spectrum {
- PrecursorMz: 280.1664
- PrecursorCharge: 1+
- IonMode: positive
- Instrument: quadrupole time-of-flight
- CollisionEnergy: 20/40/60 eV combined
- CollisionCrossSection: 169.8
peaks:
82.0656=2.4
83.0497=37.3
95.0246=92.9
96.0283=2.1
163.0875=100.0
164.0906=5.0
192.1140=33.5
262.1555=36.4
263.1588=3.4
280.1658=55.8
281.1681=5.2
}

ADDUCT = [M+H]+
FORMULA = C14H21N3O3
SMILES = O=C(NCC1(O)CCOC1)c1ccn(C2CCCC2)n1
